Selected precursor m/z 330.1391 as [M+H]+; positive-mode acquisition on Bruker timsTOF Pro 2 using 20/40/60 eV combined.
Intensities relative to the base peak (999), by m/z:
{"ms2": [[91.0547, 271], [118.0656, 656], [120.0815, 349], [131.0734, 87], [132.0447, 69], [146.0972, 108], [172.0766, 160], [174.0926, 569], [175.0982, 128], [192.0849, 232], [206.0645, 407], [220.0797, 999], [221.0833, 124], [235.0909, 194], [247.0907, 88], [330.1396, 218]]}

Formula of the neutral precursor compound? C16H19N5OS
Connectivity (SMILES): Cc1ccc(N2CCC(SCc3nnnn3C3CC3)C2=O)cc1
